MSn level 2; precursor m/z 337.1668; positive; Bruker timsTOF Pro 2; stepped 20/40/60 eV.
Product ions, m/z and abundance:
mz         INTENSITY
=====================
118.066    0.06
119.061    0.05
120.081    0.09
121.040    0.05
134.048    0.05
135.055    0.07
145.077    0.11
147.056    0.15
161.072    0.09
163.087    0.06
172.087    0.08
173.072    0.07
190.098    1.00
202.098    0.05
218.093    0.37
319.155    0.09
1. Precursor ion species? [M+H]+
2. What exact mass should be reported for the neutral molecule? 336.1586
3. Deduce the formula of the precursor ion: C19H21N4O2+
4. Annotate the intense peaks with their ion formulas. 319.155 C19H19N4O+; 218.093 C11H12N3O2+; 190.098 C10H12N3O+; 147.056 C8H7N2O+; 145.077 C9H9N2+
5. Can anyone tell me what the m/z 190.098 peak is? C10H12N3O+
6. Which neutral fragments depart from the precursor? H2O (water) to 319.155
7. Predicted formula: C19H20N4O2
8. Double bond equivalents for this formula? 12
9. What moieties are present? amide; lactam; benzene ring; pyridine; piperazine
10. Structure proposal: CC1CN(c2ncccc2C(=O)N2CCc3ccccc32)CC(=O)N1
